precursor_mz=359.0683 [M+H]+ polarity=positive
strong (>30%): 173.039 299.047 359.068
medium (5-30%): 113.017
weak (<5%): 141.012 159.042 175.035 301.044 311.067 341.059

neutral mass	358.0599
formula	C15H13F3N2O3S
smiles	COC(=O)Cc1csc(NC(=O)Cc2cccc(C(F)(F)F)c2)n1
instrument	Bruker timsTOF Pro 2
collision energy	20 eV
ccs	178.3
